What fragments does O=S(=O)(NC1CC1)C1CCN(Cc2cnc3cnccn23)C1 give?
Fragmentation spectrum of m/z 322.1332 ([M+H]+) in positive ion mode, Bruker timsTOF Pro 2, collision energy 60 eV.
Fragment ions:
{"peakList": [[67.042, 2], [78.034, 2], [79.030, 15], [80.050, 3], [82.066, 43], [93.045, 5], [105.045, 5], [106.041, 5], [120.056, 41], [132.056, 100], [134.070, 3], [146.072, 4], [160.087, 3], [161.083, 3]]}
